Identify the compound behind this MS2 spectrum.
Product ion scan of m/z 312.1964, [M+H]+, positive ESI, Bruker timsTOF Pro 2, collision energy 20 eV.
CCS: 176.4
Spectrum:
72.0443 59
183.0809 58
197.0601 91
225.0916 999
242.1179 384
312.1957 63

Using [M+H]+, the arithmetic 312.1964 - 1.0073 gives 311.1891 Da for M.
10 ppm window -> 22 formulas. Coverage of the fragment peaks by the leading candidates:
C12H27ClFN5O +1.0 ppm, 100%
C11H27FN5O2P +1.6 ppm, 100%
C20H25NO2 +1.9 ppm, 100%
Equal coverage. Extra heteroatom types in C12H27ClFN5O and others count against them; C20H25NO2 stands (+1.9 ppm, RDBE 9).
Assign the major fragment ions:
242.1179 C15H16NO2+, loss of C5H10
225.0916 C15H13O2+, loss of C5H13N
183.0809 C13H11O+, loss of C7H15NO
72.0443 C3H6NO+, loss of C17H20O
Suggested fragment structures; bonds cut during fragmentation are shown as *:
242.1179 *NC(=O)CCOc1ccccc1-c1ccccc1
225.0916 *C(=O)CCOc1ccccc1-c1ccccc1
183.0809 *COc1ccccc1-c1ccccc1
72.0443 *CCC(=O)N*
All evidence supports C20H25NO2 with the connectivity CC(C)(CC)NC(=O)CCOc1ccccc1-c1ccccc1.
